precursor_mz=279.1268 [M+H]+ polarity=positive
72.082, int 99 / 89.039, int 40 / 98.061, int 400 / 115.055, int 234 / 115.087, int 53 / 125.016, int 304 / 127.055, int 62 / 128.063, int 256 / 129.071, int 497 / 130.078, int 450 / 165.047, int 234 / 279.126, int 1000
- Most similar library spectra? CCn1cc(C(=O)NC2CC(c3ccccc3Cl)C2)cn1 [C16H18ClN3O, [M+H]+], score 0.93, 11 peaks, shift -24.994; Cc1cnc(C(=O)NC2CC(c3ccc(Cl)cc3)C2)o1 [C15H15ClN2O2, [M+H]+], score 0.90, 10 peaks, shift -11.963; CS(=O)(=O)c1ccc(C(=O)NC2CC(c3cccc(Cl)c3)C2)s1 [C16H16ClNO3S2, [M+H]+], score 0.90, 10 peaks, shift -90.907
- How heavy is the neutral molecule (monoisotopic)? 278.1186
- Give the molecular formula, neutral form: C15H19ClN2O
- Annotate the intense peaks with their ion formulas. 165.047 C10H10Cl+; 130.078 C10H10+; 129.071 C10H9+; 128.063 C10H8+; 125.016 C7H6Cl+; 115.055 C9H7+; 98.061 C5H8NO+; 72.082 C4H10N+
- Top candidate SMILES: O=C(NC1CC(c2ccccc2Cl)C1)N1CCCC1
- Proper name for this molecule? N-[(1r,3r)-3-(2-chlorophenyl)cyclobutyl]pyrrolidine-1-carboxamide
- Which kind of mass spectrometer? Bruker timsTOF Pro 2
- CE: stepped 20/40/60 eV
